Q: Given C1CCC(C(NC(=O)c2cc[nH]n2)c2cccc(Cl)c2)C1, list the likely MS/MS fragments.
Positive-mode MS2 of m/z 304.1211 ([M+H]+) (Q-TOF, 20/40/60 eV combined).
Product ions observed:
Ion m/z | rel_int
81.071 | 0.064
89.039 | 0.061
95.025 | 0.368
99.000 | 0.032
112.051 | 0.188
115.055 | 0.027
116.062 | 0.037
125.016 | 1.000
151.031 | 0.063
193.078 | 0.190
